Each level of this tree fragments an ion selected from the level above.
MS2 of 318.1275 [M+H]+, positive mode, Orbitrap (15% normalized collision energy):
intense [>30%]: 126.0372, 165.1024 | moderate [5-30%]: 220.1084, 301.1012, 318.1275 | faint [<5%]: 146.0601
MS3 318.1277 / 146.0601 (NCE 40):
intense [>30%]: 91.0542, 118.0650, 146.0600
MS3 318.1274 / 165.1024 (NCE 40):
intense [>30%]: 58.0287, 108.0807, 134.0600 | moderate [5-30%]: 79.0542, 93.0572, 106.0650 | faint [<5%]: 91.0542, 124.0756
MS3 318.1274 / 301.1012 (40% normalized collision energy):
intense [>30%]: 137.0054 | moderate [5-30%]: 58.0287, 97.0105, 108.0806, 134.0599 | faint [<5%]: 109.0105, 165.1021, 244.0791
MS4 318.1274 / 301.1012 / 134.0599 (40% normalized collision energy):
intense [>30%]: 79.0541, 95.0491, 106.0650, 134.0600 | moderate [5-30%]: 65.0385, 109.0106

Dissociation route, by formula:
C16H20N3O2S+, minus C7H12N2OS gives C9H8NO+
C16H20N3O2S+, minus C7H7NOS gives C9H13N2O+
C16H20N3O2S+, minus H3N gives C16H17N2O2S+, minus C8H9NOS gives C8H8NO+
Q: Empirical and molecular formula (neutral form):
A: C16H19N3O2S
Q: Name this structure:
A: 4-[2-amino-3-(thiophen-2-yl)propanamido]-N,3-dimethylbenzamide
Q: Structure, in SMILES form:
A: CNC(=O)c1ccc(NC(=O)C(N)Cc2cccs2)c(C)c1
